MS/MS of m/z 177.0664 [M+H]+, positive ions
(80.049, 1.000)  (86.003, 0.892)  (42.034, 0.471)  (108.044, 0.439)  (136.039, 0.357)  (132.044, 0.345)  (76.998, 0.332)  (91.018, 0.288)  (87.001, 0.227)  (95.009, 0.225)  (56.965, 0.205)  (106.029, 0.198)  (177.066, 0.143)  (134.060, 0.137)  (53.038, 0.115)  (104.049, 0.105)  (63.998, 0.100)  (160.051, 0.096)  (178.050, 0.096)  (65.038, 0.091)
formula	C9H8N2O2
rdbe	7
smiles	Cc1nc(=O)c2cccc(O)c2[nH]1
instrument	Orbitrap ID-X
collision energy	NCE 60%
